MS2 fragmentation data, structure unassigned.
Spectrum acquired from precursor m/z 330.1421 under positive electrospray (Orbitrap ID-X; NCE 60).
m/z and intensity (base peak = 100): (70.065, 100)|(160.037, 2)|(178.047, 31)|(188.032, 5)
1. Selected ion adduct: [M+H]+
2. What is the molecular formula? C15H18F3N3O2
3. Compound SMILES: CN(C)C(=O)C1CCCN1C(=O)Cc1cccc(C(F)(F)F)n1
